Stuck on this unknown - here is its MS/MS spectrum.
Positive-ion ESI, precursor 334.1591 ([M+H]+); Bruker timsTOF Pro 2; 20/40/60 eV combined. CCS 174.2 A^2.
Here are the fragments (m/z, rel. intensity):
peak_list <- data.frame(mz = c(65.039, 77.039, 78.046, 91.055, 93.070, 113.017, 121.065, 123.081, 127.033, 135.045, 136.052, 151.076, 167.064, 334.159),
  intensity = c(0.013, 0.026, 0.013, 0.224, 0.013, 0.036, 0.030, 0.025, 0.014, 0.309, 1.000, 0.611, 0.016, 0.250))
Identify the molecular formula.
C17H23N3O2S
Structure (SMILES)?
COc1cccc(CNC2CCN(c3nccs3)CC2)c1OC
